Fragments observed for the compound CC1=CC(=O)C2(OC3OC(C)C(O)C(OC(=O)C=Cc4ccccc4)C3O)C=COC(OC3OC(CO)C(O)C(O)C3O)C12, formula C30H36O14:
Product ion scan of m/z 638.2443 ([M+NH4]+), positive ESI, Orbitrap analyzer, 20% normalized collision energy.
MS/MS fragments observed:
30-100%: m/z 131.049 [C9H7O+] / 277.107 [C15H17O5+]
0-5%: m/z 165.055 [C9H9O3+]
